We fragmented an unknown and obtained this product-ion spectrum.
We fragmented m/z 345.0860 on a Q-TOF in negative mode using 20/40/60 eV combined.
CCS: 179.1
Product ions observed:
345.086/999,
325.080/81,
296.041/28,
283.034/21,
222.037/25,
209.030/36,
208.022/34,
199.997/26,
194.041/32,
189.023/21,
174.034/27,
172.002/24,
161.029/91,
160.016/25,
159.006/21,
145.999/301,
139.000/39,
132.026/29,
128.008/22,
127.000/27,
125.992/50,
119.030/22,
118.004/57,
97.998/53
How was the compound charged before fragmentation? [M-H]-
Determine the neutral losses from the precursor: FH (hydrogen fluoride) to 325.080
Write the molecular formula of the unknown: C18H13F3N2O2
Which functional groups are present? amide, phenol, nitrile, benzene ring, aryl fluoride
Give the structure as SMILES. c1cc(C#N)ccc1CN(C(=O)c1cc(F)c(F)c(O)c1F)C1CC1
